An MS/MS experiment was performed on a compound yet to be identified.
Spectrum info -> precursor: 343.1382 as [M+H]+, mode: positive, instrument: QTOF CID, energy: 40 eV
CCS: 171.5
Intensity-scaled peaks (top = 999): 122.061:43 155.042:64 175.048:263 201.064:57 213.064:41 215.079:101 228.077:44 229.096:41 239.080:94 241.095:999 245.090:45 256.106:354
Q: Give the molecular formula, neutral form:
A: C15H17F3N4O2
Q: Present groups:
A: alcohol; aniline nitrogen; pyridine; piperidine; trifluoromethyl
Q: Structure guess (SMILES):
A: Cc1noc(CC2(O)CCCN(c3cccc(C(F)(F)F)n3)C2)n1
